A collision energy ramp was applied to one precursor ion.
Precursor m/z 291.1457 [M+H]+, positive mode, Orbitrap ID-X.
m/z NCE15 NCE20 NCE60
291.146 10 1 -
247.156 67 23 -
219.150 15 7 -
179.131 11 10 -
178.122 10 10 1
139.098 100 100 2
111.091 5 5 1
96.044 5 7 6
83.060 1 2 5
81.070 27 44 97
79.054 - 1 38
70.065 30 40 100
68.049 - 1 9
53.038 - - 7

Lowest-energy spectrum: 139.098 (C6H11N4+) on top. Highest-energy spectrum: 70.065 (C4H8N+) on top.
Question: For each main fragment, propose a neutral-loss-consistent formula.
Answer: 247.156 C13H19N4O+, 179.131 C11H17NO+, 178.122 C11H16NO+, 139.098 C6H11N4+, 81.070 C6H9+, 79.054 C6H7+, 70.065 C4H8N+
Question: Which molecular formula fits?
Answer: C14H18N4O3
Question: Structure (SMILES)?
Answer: O=C(O)c1cn(C2CCN(C(=O)C3CC=CCC3)C2)nn1
